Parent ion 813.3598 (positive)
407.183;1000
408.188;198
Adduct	[2M+H]+
Formula	C21H22N6O3
Instrument	Bruker timsTOF Pro 2
Collision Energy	20 eV
Ccs	261.1
